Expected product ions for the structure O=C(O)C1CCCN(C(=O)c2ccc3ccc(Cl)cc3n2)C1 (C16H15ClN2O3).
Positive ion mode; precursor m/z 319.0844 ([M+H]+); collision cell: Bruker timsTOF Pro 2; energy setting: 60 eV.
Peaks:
mz: 99.024 | height: 3; mz: 126.035 | height: 11; mz: 127.042 | height: 19; mz: 135.000 | height: 3; mz: 154.041 | height: 4; mz: 162.011 | height: 100
